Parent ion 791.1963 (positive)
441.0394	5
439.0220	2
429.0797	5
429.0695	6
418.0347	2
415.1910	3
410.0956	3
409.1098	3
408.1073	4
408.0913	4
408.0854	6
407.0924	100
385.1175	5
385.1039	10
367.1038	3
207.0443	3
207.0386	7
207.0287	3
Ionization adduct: [2M+Na]+. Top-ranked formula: C19H14F2N4O3. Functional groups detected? amide, lactam, benzene ring, pyrazole, aryl fluoride. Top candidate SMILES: CC1Oc2ccc(NC(=O)c3ccn(-c4ccc(F)cc4F)n3)cc2NC1=O. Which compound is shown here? 1-(2,4-difluorophenyl)-N-(2-methyl-3-oxo-3,4-dihydro-2H-1,4-benzoxazin-6-yl)-1H-pyrazole-3-carboxamide. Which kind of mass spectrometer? Bruker timsTOF Pro 2. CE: 60 eV. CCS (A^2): 281.5.
